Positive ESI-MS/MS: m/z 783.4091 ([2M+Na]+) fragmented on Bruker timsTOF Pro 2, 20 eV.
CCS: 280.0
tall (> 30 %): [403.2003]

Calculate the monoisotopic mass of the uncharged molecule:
380.2100
Empirical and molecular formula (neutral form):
C23H28N2O3
Formula, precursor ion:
C46H56N4NaO6+
Peak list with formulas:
403.2003 C23H28N2NaO3+
